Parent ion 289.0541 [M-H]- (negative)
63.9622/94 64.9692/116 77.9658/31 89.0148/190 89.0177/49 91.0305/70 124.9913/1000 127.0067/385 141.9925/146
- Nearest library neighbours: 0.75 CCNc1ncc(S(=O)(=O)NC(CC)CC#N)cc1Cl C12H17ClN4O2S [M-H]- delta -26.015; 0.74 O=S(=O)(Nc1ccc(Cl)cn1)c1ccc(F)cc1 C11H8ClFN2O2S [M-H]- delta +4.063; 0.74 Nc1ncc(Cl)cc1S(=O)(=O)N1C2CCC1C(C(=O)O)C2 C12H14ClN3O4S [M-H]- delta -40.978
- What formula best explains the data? C10H15ClN4O2S
- Identify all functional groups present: secondary amine, sulfonamide, pyridine, piperidine, aryl chloride
- Structure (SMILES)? Nc1ncc(Cl)cc1S(=O)(=O)NC1CCCNC1
- What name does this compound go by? 2-amino-5-chloro-N-(piperidin-3-yl)pyridine-3-sulfonamide
- Instrument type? Bruker timsTOF Pro 2
- Collision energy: 60 eV
- CCS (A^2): 161.4
